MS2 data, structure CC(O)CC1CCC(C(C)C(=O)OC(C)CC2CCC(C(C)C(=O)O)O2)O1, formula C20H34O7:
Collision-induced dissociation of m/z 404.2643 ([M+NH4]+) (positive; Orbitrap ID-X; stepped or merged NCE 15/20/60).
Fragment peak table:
# over 30%
93.0696 [C7H9+], 167.1070 [C10H15O2+], 185.1176 [C10H17O3+], 203.1282 [C10H19O4+], 387.2385 [C20H35O7+]
# 5 to 30%
55.0541 [C4H7+], 67.0540 [C5H7+], 69.0332 [C4H5O+], 69.0696 [C5H9+], 71.0489 [C4H7O+], 83.0489 [C5H7O+], 83.0853 [C6H11+], 97.0646 [C6H9O+], 111.0803 [C7H11O+], 121.1011 [C9H13+], 125.0595 [C7H9O2+], 143.0705 [C7H11O3+], 369.2277 [C20H33O6+]
# up to 5%
43.0178 [C2H3O+], 81.0696 [C6H9+]
